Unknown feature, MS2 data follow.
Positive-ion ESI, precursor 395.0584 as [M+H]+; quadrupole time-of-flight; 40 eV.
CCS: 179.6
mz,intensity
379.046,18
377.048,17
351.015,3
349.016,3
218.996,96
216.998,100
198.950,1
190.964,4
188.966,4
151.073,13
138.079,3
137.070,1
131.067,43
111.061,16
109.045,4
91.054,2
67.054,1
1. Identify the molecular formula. C15H18BrF3N2O2
2. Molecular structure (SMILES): CCn1cc(Br)c(=O)c(NC(=O)C2CCCCC2C(F)(F)F)c1
